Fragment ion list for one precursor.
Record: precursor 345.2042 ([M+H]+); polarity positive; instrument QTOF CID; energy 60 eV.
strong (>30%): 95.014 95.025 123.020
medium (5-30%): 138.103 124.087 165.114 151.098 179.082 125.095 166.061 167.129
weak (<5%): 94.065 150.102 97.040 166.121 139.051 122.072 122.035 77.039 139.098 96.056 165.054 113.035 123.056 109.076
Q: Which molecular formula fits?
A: C17H24N6O2
Q: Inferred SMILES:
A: N1(C(=O)c2ccc(=O)n(CCCC)n2)CCn2c(nnc2C(C)C)C1
